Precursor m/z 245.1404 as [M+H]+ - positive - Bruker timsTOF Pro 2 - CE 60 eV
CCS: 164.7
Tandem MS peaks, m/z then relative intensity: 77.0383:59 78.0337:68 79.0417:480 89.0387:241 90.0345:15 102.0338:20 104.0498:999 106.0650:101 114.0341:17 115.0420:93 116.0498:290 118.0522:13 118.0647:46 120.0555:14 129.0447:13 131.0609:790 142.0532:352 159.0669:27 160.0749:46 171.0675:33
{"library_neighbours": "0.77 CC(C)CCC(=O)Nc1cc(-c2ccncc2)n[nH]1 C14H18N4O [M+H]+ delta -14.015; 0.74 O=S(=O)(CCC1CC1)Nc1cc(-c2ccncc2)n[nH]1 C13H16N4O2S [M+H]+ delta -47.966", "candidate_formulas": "C10H17FN4O2 (-1.8 ppm), C13H16N4O (+2.9 ppm), C13H24S2 (+4.8 ppm), C7H18F2N4O3 (-6.4 ppm), C8H16F4N4 (+8.3 ppm); 9 CHNOPSFCl formulas within 10 ppm", "formula": "C13H16N4O", "rdbe": "8", "smiles": "CC(C)(C)C(=O)Nc1cc(-c2ccncc2)n[nH]1"}
